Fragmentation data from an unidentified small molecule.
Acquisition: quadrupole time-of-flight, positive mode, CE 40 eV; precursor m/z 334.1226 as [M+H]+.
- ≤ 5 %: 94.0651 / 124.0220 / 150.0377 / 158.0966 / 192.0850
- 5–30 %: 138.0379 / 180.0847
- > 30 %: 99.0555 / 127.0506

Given [M+H]+, one obtains M = 334.1226 - 1.0073 = 333.1153 Da.
Mass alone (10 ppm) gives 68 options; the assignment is C16H19N3O3S, error +1.8 ppm, RDBE 9.
Product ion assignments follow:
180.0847 C10H14NS+, loss of C6H6N2O3
138.0379 C7H8NS+, loss of C9H12N2O3
127.0506 C5H7N2O2+, loss of C11H13NOS
99.0555 C4H7N2O+, loss of C12H13NO2S
Everything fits S1c2ccccc2N(C(=O)CN2C(=O)CN(C)C2=O)CCC1C, a C16H19N3O3S molecule.
